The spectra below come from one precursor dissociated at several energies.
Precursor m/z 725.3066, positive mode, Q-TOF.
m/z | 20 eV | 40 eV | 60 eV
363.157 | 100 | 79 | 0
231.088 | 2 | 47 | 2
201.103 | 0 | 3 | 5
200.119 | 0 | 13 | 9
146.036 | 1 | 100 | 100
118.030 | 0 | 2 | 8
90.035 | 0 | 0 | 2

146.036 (C7H4N3O+) becomes the base peak at high energy, while 363.157 (C19H19N6O2+) holds that role at low energy.
What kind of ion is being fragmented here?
[2M+H]+
Formula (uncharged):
C19H18N6O2
Suggested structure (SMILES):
N#CCc1ccc(NC(=O)CCCNC(=O)c2ccc3[nH]nnc3c2)cc1
